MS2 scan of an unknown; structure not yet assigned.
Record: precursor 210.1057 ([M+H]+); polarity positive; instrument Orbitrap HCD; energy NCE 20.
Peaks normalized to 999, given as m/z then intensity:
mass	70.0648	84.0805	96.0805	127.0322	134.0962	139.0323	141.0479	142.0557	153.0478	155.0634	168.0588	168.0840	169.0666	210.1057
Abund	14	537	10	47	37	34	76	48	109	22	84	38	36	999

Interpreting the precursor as [M+H]+ gives M = 210.1057 - 1.0073, i.e. 209.0984 Da.
A 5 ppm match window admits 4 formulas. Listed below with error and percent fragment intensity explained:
C9H17ClFNO +0.7 ppm, 74%
C10H15N3S -1.2 ppm, 100%
C8H17FNO2P +1.6 ppm, 51%
C7H13F2N3O2 +4.0 ppm, 51%
Second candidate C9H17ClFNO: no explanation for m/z 142.0557. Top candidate C10H15N3S: C6H10N2S+.
Formula C10H15N3S matches the most product ion signal (-1.2 ppm, 5 rings plus double bonds).
Main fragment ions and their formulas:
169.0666 C7H11N3S+, loss of C3H5
168.0588 C7H10N3S+, loss of C3H6
153.0478 C7H9N2S+, loss of C3H7N
142.0557 C6H10N2S+, loss of C4H6N
141.0479 C6H9N2S+, loss of C4H7N
127.0322 C5H7N2S+, loss of C5H9N
84.0805 C5H10N+, loss of C5H6N2S
Substructures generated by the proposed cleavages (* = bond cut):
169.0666 *N1CCc2nc(N)sc2CC1
168.0588 *N1CCc2nc(N)sc2CC1
Chemotaxonomic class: Azepines
So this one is Talipexole, C10H15N3S, with SMILES C=CCN1CCc2nc(N)sc2CC1.
